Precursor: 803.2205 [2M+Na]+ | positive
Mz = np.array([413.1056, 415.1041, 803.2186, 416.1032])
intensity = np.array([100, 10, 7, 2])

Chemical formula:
C21H18N4O2S
Give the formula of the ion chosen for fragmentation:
C42H36N8NaO4S2+
Instrument:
Bruker timsTOF Pro 2
CE:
20 eV
Collision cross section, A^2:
275.9
